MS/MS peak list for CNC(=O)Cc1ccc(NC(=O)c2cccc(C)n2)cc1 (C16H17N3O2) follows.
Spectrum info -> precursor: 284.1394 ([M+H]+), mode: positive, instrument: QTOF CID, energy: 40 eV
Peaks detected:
- 30-100%: 92.050 [C6H6N+]
- 5-30%: 106.066 [C7H8N+], 266.129 [C16H16N3O+], 235.088 [C15H11N2O+], 208.100 [C14H12N2+]
- 0-5%: 148.077 [C9H10NO+], 120.082 [C8H10N+], 110.061
CCS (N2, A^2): 166.9
